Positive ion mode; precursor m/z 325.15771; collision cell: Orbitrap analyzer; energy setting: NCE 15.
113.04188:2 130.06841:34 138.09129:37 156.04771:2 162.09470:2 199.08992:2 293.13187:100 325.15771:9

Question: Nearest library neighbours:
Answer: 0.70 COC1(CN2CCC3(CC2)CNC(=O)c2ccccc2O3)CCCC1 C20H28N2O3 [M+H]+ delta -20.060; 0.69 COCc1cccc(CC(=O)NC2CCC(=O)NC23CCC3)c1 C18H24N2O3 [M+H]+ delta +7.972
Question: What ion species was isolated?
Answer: [M+H]+
Question: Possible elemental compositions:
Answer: C15H26ClFO4 (+0.2 ppm), C16H24N2O3S (-1.0 ppm), C17H17FN6 (+1.7 ppm), C9H18F6N6 (+2.2 ppm), C16H27ClF2S (+4.4 ppm); 20 CHNOPSFCl formulas within 5 ppm
Question: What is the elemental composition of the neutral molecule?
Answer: C16H24N2O3S
Question: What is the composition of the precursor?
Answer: C16H25N2O3S+
Question: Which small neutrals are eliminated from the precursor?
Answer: CH4O (methanol) to 293.13187
Question: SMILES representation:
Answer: COC1(CNC(=O)NCCOc2ccccc2)CCSCC1
